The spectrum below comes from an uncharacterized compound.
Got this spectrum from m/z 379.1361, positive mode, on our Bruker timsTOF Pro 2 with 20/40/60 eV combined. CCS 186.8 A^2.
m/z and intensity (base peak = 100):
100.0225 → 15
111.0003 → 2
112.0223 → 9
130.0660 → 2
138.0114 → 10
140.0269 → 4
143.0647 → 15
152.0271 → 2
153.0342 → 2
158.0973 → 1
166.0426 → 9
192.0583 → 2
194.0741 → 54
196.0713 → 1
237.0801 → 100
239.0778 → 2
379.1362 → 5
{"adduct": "[M+H]+", "formula": "C18H23ClN4OS", "smiles": "c1(Cl)ccccc1N1CCCC(NC(=O)N(C)Cc2nc(C)cs2)C1", "name": "1-[1-(2-chlorophenyl)piperidin-3-yl]-3-methyl-3-[(4-methyl-1,3-thiazol-2-yl)methyl]urea"}
